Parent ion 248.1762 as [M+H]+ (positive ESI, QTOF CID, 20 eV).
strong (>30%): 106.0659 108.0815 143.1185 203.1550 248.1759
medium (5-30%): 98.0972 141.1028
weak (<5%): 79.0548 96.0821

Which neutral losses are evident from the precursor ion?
CH3NO (formamide (or NH3 + CO)) to 203.1550
Give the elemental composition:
C14H21N3O
Candidate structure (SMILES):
Cc1ncccc1CN1CCCCC1(C)C(N)=O
